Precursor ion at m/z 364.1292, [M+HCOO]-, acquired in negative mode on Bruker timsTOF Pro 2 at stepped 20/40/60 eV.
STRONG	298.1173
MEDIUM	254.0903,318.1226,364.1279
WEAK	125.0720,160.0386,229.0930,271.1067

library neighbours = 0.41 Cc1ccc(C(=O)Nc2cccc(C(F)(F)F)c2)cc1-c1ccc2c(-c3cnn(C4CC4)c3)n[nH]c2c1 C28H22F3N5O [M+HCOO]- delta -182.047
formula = C14H17F4N3O
neutral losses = CH2O2 (formic acid from the adduct) to 318.1226
name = 3-(2-fluoroethyl)-1-{1-[2-(trifluoromethyl)phenyl]pyrrolidin-3-yl}urea
smiles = C(CF)NC(=O)NC1CCN(c2ccccc2C(F)(F)F)C1
